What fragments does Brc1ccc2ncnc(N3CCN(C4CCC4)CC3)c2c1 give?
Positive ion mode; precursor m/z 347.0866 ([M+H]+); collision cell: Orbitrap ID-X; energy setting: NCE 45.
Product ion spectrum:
intense [>30%]	249.997 [C10H9BrN3+]
moderate [5-30%]	55.054 [C4H7+],276.014 [C12H11BrN3+]
faint [<5%]	44.049 [C2H6N+],139.123 [C8H15N2+],208.971 [C8H6BrN2+],347.087 [C16H20BrN4+]
